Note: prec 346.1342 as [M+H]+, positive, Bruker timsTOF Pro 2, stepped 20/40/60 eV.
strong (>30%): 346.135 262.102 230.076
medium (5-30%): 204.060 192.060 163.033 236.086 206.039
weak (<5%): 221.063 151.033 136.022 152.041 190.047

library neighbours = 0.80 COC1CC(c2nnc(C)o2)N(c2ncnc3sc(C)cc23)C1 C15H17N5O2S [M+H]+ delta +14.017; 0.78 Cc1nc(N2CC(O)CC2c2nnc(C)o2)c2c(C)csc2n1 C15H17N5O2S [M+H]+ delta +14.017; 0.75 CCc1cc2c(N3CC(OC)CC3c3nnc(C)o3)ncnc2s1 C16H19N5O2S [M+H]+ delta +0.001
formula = C16H19N5O2S
fragments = 262.102 C13H16N3OS+; 230.076 C12H12N3S+; 204.060 C10H10N3S+; 192.060 C9H10N3S+; 163.033 C8H7N2S+
smiles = COC1CC(c2nnc(C)o2)N(c2nc(C)nc3scc(C)c23)C1
